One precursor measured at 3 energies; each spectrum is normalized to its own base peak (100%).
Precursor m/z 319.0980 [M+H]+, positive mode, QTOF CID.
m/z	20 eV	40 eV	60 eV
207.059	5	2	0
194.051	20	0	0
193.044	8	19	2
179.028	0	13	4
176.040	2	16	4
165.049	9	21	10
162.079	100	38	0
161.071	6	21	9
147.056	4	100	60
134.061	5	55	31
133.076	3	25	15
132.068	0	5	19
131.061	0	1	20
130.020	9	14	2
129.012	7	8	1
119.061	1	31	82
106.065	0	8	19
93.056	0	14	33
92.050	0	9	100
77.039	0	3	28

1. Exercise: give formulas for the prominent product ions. 77.039 C6H5+
2. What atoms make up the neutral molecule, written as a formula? C13H14N6O2S
3. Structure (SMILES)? c1(C)ccc(OC)c(-n2nnnc2SCc2nnc(C)o2)c1
